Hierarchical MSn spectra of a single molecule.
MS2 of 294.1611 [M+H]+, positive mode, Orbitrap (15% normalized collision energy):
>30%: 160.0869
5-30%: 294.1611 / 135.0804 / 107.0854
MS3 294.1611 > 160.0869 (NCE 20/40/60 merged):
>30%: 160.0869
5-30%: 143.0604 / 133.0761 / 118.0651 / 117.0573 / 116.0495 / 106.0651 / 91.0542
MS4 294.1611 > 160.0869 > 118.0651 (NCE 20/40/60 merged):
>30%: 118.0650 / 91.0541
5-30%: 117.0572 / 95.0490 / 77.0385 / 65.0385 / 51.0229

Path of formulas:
C18H20N3O+ -(C9H10O)-> C9H10N3+ -(CH2N2)-> C8H8N+
formula	C18H19N3O
smiles	O=C(Nc1[nH]ncc1-c1ccccc1)C1CC2C=CC1CC2
name	rac-(1R,2R,4R)-N-(4-phenyl-1H-pyrazol-5-yl)bicyclo[2.2.2]oct-5-ene-2-carboxamide
